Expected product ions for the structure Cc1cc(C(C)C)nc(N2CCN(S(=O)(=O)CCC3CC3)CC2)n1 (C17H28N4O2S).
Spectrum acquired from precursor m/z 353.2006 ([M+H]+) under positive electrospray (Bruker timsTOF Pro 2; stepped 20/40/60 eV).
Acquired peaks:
(136.087, 5) "C7H10N3+", (137.095, 11), (150.103, 4) "C8H12N3+", (152.119, 78) "C8H14N3+", (163.111, 5), (164.119, 22) "C9H14N3+", (176.118, 6) "C10H14N3+", (178.135, 27) "C10H16N3+", (190.134, 7) "C11H16N3+", (353.202, 100) "C17H29N4O2S+"
